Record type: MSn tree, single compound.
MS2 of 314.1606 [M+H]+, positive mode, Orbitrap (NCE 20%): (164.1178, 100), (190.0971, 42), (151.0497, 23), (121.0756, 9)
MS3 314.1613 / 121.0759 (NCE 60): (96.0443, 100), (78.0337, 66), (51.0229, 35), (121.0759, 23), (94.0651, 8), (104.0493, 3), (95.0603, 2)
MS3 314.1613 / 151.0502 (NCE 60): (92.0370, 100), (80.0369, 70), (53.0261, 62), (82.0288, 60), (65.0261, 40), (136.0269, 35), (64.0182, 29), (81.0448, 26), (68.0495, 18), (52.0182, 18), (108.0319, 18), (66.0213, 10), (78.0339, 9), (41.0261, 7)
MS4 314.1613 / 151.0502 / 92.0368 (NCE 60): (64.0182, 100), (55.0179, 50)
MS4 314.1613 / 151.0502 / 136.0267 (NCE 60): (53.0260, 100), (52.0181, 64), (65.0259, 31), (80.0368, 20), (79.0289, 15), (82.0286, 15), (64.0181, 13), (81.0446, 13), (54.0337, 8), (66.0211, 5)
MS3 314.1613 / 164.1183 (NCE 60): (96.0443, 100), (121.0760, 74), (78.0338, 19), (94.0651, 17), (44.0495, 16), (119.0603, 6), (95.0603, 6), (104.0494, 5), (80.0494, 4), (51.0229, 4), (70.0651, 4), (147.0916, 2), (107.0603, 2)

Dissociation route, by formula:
C16H20N5O2+, minus C9H11N3O2 gives C7H9N2+
C16H20N5O2+, minus C9H13N3 gives C7H7N2O2+, minus C2H3O2 gives C5H4N2+
C16H20N5O2+, minus C9H13N3 gives C7H7N2O2+, minus CH3 gives C6H4N2O2+
C16H20N5O2+, minus C7H6N2O2 gives C9H14N3+
State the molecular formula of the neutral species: C16H19N5O2
SMILES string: COc1ncccc1NC(=O)N1CCN(c2ccccn2)CC1
